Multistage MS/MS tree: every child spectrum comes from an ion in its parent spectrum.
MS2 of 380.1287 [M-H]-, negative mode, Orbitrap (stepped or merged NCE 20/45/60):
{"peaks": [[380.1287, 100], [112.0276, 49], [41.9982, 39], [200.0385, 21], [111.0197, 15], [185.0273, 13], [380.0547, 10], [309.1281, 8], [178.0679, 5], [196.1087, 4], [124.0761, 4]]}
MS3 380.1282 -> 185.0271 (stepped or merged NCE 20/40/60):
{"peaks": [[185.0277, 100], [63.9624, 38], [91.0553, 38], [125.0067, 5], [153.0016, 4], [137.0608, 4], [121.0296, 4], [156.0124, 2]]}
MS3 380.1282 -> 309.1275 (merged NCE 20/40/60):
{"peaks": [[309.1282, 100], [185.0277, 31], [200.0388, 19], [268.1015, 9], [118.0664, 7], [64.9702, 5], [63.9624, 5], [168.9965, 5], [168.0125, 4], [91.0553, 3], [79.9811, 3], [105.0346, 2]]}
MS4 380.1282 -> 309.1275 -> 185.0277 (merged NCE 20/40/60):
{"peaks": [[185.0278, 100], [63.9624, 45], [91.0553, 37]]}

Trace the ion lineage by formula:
C17H22N3O5S- -(C9H13N3O2)-> C8H9O3S-
C17H22N3O5S- -(C2HNO2)-> C15H21N2O3S- -(C7H12N2)-> C8H9O3S-
Q: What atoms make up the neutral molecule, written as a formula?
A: C17H23N3O5S
Q: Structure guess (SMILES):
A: COCc1ccccc1S(=O)(=O)N1CCC(C2(C)NC(=O)NC2=O)CC1
